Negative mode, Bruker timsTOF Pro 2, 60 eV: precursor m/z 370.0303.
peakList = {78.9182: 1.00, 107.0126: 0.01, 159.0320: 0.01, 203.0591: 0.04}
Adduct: [M-H]-
Neutral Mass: 371.0368
Formula: C15H18BrNO5
Fragments: 203.0591 C11H9NO3-; 78.9182 Br-
Diagnostic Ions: 78.9182 = bromide
Smiles: CCOc1c(Br)cc(C(=O)N2CCCC2C(=O)O)cc1OC
